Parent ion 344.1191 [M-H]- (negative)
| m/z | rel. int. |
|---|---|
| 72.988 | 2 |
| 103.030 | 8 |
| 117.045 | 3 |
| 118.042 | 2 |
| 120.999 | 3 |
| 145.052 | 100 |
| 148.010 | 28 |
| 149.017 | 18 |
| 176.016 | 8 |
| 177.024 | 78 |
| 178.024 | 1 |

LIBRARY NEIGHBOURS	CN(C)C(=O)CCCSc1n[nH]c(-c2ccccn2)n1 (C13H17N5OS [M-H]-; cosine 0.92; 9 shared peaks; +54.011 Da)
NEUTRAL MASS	345.1259
CANDIDATE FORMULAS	C16H19N5O2S (+1.2 ppm), C13H23ClF3N3S (+3.0 ppm), C11H19F4N5OS (+5.0 ppm), C13H20ClF4N3O (+9.5 ppm); 66 CHNOPSFCl formulas within 10 ppm
FORMULA	C16H19N5O2S
SMILES	O=C1C(Sc2n[nH]c(-c3ccccn3)n2)CCN1C1CCOCC1
INSTRUMENT	Bruker timsTOF Pro 2
COLLISION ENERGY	60 eV
CCS	245.3
